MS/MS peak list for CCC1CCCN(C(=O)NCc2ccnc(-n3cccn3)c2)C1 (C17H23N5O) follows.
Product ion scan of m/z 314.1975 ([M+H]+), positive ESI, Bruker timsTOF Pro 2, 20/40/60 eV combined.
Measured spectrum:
5-30% | 159.0797 133.0404 [C7H5N2O+] 130.0658 117.0579
above 30% of base peak | 314.1979 [C17H24N5O+] 201.0776 [C10H9N4O+] 114.1284 [C7H16N+]
CCS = 180.0
